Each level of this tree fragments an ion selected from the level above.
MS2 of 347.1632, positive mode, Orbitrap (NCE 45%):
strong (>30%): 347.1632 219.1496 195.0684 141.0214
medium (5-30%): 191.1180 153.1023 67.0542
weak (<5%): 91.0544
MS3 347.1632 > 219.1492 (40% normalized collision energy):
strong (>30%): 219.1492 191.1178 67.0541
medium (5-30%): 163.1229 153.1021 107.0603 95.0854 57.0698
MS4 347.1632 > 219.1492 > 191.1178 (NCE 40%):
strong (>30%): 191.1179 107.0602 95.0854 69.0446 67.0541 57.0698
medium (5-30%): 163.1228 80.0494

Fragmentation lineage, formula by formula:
C18H24ClN4O+ -(C5H5ClN2)-> C13H19N2O+ -(C2H4)-> C11H15N2O+
ADDUCT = [M+H]+
FORMULA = C18H23ClN4O
SMILES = CC(C)(C)c1ccc(=O)n(C2CCN(c3ccncc3Cl)CC2)n1
